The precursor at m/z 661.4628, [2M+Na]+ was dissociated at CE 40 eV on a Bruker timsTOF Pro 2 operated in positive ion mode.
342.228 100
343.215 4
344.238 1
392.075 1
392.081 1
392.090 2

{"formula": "C17H29N5O", "fragments": "342.228 C17H29N5NaO+"}
